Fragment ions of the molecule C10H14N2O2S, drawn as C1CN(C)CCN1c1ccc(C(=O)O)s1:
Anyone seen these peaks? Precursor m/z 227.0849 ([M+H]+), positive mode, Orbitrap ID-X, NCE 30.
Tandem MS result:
MZ 44.050 INT 7 "C2H6N+"; MZ 56.049 INT 10 "C3H6N+"; MZ 58.065 INT 76 "C3H8N+"; MZ 70.065 INT 25 "C4H8N+"; MZ 85.011 INT 11 "C4H5S+"
MZ 85.076 INT 4 "C4H9N2+"; MZ 85.089 INT 5 "C5H11N+"; MZ 97.011 INT 4; MZ 98.084 INT 5 "C5H10N2+"; MZ 99.092 INT 27 "C5H11N2+"
MZ 124.022 INT 6 "C6H6NS+"; MZ 126.037 INT 20 "C6H8NS+"; MZ 149.107 INT 6; MZ 170.027 INT 9 "C7H8NO2S+"; MZ 183.095 INT 64 "C9H15N2S+"
MZ 225.069 INT 4; MZ 227.085 INT 100 "C10H15N2O2S+"
